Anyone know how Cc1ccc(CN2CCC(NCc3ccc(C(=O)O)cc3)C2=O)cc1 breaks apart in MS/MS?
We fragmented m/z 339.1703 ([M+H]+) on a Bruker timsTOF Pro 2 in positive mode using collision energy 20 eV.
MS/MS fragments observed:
85.0763, Intensität 66
105.0702, Intensität 830
107.0494, Intensität 35
111.0559, Intensität 35
113.0709, Intensität 21
134.0969, Intensität 506
135.0446, Intensität 593
175.1232, Intensität 22
178.0868, Intensität 366
195.1170, Intensität 93
203.1182, Intensität 52
221.0967, Intensität 99
223.1120, Intensität 49
233.0928, Intensität 69
235.1066, Intensität 23
239.1071, Intensität 107
293.1667, Intensität 28
303.1497, Intensität 119
321.1599, Intensität 207
339.1709, Intensität 999
CCS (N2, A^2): 192.7
